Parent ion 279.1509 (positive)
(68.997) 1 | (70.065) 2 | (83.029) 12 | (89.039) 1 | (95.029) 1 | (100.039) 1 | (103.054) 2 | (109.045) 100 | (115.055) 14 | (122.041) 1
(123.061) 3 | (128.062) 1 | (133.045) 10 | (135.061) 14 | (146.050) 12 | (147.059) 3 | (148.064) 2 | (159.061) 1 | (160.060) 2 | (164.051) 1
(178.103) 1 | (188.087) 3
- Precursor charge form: [M+H]+
- Formulas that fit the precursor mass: C17H23ClO (-0.4 ppm), C15H19FN2O2 (+2.0 ppm), C12H20F2N2O3 (-2.1 ppm), C10H19F5N2O (+6.7 ppm); 13 CHNOPSFCl formulas within 10 ppm
- Molecular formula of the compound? C15H19FN2O2
- Peak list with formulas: 147.059 C10H8F+; 135.061 C9H8F+; 133.045 C9H6F+; 123.061 C8H8F+; 115.055 C9H7+; 109.045 C7H6F+
- Can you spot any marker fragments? 109.045 = fluorobenzyl
- Putative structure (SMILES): CNC(=O)CC(=O)N1CCCC1Cc1ccc(F)cc1
- Instrument: Bruker timsTOF Pro 2
- Which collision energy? 60 eV
- Collision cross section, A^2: 155.1
